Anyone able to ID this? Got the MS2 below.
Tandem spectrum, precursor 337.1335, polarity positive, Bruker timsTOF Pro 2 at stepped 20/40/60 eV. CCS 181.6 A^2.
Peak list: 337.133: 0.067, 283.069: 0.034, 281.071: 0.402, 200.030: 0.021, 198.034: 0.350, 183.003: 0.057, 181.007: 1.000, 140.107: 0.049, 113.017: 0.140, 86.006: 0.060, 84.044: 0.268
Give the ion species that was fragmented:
[M+H]+
Elemental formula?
C15H20N4O3S
What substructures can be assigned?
amide, lactam, thioether, pyrimidine
Resolved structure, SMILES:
CC(C)(C)N1CC(NC(=O)c2cnc3n(c2=O)CCS3)CC1=O
